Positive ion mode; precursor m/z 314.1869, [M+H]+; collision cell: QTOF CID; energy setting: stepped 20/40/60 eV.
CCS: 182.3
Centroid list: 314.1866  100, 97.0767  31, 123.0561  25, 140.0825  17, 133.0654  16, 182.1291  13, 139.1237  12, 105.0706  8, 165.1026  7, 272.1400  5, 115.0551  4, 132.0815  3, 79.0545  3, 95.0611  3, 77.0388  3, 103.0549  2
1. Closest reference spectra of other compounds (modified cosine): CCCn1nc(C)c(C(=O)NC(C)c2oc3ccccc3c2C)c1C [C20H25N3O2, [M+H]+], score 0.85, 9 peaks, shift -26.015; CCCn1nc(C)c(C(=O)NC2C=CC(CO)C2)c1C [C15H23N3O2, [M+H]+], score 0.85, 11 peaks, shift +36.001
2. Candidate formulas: C15H24FN3O3 (-1.7 ppm), C18H23N3O2 (+1.9 ppm), C13H24ClN7 (+4.6 ppm), C11H28FN5S2 (+8.3 ppm); 26 CHNOPSFCl formulas within 10 ppm
3. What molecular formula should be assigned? C18H23N3O2
4. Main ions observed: 140.0825 C6H10N3O+; 123.0561 C6H7N2O+; 97.0767 C5H9N2+
5. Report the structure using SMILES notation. CCCn1nc(C)c(C(=O)NC2c3ccccc3CC2O)c1C
